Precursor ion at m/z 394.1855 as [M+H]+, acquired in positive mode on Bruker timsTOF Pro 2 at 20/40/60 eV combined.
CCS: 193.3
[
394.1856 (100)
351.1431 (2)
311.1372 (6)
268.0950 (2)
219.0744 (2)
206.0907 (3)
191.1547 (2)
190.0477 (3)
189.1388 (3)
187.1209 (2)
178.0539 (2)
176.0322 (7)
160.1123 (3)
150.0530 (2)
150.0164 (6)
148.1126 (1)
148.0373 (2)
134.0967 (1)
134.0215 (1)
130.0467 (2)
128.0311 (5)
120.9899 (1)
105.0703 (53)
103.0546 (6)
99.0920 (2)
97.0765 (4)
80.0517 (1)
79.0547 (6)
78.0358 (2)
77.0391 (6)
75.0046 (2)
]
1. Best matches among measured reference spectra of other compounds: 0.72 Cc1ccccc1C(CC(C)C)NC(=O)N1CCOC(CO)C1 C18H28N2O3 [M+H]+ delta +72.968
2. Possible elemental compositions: C21H26ClF2N3 (-0.3 ppm), C19H22F3N5O (+1.5 ppm), C13H24F5N5O3 (-4.3 ppm), C17H31NO7S (-9.9 ppm); 80 CHNOPSFCl formulas within 10 ppm
3. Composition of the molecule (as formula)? C19H22F3N5O
4. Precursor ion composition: C19H23F3N5O+
5. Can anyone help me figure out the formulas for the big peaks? 189.1388 C12H17N2+, 160.1123 C11H14N+, 105.0703 C8H9+, 103.0546 C8H7+, 97.0765 C5H9N2+, 79.0547 C6H7+, 77.0391 C6H5+
6. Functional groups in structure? amide; tertiary amine; benzene ring; piperazine; trifluoromethyl
7. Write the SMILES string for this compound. O=C(c1nnn(C2CC2)c1C(F)(F)F)N1CCN(CCc2ccccc2)CC1
8. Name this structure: 1-[1-cyclopropyl-5-(trifluoromethyl)-1H-1,2,3-triazole-4-carbonyl]-4-(2-phenylethyl)piperazine
